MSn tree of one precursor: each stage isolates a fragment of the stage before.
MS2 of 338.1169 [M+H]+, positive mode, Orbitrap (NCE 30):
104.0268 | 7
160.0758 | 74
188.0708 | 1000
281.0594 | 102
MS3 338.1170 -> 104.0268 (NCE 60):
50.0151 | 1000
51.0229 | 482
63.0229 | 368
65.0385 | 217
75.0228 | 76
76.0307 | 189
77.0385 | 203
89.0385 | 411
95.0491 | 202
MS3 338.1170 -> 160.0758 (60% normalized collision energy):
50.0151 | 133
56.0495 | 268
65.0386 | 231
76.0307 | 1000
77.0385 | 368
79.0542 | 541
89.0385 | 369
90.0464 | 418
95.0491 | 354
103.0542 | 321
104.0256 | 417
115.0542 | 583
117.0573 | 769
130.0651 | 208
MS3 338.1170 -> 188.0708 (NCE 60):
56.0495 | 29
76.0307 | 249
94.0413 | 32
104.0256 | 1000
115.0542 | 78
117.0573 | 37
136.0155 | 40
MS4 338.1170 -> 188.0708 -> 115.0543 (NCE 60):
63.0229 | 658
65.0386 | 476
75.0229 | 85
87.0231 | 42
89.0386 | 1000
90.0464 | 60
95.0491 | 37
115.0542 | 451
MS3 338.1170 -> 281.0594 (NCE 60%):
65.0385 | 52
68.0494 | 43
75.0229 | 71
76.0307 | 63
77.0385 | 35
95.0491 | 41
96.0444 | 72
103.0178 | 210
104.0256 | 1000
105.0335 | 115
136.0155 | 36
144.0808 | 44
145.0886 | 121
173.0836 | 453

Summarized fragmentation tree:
C15H20N3O4S+ -(C5H10N2O3S)-> C10H10NO+
C15H20N3O4S+ -(C4H10N2O2S)-> C11H10NO2+
C15H20N3O4S+ -(C3H7N)-> C12H13N2O4S+
Q: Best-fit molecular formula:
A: C15H19N3O4S
Q: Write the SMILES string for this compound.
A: NS(=O)(=O)C1CCN(C(=O)c2ccc(C(=O)NC3CC3)cc2)C1
